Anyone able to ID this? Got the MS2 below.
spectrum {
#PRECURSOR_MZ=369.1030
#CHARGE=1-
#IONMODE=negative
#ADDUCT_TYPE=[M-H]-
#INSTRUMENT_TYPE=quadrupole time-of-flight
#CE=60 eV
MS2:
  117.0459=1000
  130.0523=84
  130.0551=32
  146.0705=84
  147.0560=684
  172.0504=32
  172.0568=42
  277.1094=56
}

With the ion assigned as [M-H]-, the free molecule has mass 369.1030 + 1.0073 = 370.1103.
Accurate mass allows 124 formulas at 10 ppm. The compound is C18H18N4O3S (+0.9 ppm, 12 rings plus double bonds).
Which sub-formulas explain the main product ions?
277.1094 C16H13N4O-, loss of C2H4O2S
172.0504 C9H6N3O-, loss of C9H11NO2S
147.0560 C8H7N2O-, loss of C10H10N2O2S
146.0705 C8H8N3-, loss of C10H9NO3S
130.0551 C8H6N2-, loss of C10H11N2O3S
117.0459 C7H5N2-, loss of C11H12N2O3S
Here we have N-[(1H-1,3-benzodiazol-2-yl)methyl]-4-(1,1-dioxo-1lambda6,2-thiazolidin-2-yl)benzamide, C18H18N4O3S, whose SMILES is O=C(NCc1nc2ccccc2[nH]1)c1ccc(N2CCCS2(=O)=O)cc1.
